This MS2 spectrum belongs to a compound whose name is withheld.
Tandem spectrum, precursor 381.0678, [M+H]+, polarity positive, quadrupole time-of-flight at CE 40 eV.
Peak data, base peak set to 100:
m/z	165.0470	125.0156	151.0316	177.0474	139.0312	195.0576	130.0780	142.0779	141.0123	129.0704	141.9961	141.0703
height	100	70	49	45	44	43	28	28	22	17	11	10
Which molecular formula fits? C17H17ClN2O4S
Tentative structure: O=C(O)c1csc(CNC(=O)C2(c3cccc(Cl)c3)CCOCC2)n1
